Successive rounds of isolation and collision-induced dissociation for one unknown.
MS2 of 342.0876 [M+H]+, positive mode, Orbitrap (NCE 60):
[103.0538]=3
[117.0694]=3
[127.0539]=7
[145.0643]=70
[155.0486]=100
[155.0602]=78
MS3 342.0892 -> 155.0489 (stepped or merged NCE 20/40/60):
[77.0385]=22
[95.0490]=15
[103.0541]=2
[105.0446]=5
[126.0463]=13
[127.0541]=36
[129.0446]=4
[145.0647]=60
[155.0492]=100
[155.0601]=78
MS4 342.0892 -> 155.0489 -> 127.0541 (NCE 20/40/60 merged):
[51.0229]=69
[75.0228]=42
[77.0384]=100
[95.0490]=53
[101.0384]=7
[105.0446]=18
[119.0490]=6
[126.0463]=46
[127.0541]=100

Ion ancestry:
C19H17ClNO3+ -(C8H10ClNO2)-> C11H7O+ -(CO)-> C10H7+
Q: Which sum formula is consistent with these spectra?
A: C19H16ClNO3
Q: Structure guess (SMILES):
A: COc1cc(OC)c(NC(=O)c2cccc3ccccc23)cc1Cl
